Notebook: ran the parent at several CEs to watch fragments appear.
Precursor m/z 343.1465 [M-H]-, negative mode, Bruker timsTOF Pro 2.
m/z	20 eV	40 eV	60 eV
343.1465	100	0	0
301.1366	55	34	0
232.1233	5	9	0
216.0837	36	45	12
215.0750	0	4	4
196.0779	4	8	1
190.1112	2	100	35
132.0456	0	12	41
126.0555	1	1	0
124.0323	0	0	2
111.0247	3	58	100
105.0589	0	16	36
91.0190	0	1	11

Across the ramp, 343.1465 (C19H20FN2O3-) is the base peak at the low end and 111.0247 (C6H4FO-) at the high end.
FRAGMENTS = 301.1366 C17H18FN2O2-; 216.0837 C13H11FNO-; 190.1112 C11H14N2O-; 132.0456 C8H6NO-; 111.0247 C6H4FO-; 105.0589 C7H7N-; 91.0190 C6H3O-
FORMULA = C19H21FN2O3
SMILES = CC(=O)NC(C)(C)C(=O)Nc1cccc(COc2cccc(F)c2)c1
